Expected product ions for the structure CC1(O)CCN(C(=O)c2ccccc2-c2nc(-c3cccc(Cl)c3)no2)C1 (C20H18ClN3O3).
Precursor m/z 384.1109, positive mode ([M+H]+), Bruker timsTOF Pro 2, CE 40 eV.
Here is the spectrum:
mz,intensity
283.027,100
130.029,30
111.000,6
102.035,3
104.027,2
255.032,2
CCS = 190.6
